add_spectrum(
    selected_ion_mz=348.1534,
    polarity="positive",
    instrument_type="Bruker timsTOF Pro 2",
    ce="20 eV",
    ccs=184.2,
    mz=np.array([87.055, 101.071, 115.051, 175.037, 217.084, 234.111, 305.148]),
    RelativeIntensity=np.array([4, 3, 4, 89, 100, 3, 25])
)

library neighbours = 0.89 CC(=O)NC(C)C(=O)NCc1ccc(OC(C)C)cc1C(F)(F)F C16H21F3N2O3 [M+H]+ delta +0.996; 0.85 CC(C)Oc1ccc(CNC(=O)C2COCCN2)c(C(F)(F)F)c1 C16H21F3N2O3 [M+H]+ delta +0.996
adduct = [M+H]+
formula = C15H20F3N3O3
groups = amide; urea; benzene ring; trifluoromethyl
smiles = CC(C)Oc1ccc(CNC(=O)C(C)NC(N)=O)c(C(F)(F)F)c1
